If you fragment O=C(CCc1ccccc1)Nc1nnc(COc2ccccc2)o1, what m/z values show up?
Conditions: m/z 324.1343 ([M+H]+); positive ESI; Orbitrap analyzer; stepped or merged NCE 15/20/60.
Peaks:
55.0288(4.9)
79.0539(3.9)
91.0539(4.8)
95.0489(3.7)
98.0346(12.0)
99.0425(27.6)
104.0492(5.4)
105.0696(18.3)
107.0490(8.8)
132.0442(11.9)
133.0283(3.6)
150.0548(11.9)
192.0766(100.0)
324.1340(8.5)
